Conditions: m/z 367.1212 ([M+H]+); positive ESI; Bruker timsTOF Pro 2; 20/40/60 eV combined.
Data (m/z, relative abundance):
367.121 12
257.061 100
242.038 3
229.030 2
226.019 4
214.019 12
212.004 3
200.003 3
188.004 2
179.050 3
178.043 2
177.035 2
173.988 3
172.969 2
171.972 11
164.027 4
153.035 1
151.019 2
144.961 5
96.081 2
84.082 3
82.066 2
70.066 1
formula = C16H20Cl2N6
smiles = Clc1ccc(N2CCCN(Cc3nnnn3C3CC3)CC2)cc1Cl
